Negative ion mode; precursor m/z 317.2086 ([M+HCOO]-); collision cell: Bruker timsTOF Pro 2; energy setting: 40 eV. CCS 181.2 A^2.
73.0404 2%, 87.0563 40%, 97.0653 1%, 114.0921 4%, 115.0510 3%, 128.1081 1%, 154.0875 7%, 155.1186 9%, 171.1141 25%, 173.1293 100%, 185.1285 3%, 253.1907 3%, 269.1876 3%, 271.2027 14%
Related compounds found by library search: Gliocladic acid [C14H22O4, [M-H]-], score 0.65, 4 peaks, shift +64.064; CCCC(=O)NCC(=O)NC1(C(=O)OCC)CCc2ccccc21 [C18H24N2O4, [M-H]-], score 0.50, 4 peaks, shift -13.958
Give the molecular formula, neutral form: C14H28N2O3
Notes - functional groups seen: amide; alcohol
Compound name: N-{[(2-hydroxy-3,3-dimethylbutyl)carbamoyl]methyl}-4-methylpentanamide
Suggested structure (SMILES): CC(C)CCC(=O)NCC(=O)NCC(O)C(C)(C)C
